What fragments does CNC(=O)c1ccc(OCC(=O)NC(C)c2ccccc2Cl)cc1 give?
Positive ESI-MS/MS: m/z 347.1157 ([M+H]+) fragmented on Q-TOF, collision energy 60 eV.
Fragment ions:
ProductMz Height assignment
77.039 45 C6H5+
79.054 4 C6H7+
93.034 10 C6H5O+
95.049 3 C6H7O+
102.047 4 C8H6+
103.018 7 C7H3O+
103.055 100 C8H7+
107.050 4 C7H7O+
121.029 50 C7H5O2+
134.061 4 C8H8NO+
139.031 24 C8H8Cl+
152.070 2 C8H10NO2+
